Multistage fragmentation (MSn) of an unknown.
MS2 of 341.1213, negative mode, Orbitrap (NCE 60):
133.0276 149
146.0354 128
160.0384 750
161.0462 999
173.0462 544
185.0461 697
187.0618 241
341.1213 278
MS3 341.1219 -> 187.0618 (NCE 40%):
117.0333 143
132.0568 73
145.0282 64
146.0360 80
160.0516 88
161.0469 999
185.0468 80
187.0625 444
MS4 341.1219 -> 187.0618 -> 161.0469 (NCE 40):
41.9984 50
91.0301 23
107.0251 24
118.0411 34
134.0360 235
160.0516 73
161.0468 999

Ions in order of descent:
C18H15F2N4O- -(C9H8F2)-> C9H7N4O- -(C2H2)-> C7H5N4O-
Ionization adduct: [M-H]-
State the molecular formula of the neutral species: C18H16F2N4O
What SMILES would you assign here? O=c1[nH]cnc2c(N3CCC(c4ccc(F)c(F)c4)CC3)nccc12
